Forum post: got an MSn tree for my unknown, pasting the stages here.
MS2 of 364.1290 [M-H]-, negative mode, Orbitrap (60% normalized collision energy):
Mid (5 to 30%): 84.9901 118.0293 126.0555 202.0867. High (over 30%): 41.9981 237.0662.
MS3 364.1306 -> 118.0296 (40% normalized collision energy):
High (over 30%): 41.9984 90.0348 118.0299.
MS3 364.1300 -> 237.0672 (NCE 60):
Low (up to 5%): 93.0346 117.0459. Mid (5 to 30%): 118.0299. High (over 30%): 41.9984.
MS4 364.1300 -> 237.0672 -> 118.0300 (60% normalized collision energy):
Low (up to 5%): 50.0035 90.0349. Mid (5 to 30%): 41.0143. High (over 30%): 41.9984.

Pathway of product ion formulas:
C20H18N3O4- -(C6H9NO2)-> C14H9N2O2-
State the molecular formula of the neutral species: C20H19N3O4. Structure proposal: O=C(NC(CO)C1CC1)c1ccc2c(=O)n(-c3ccccc3)c(=O)[nH]c2c1.
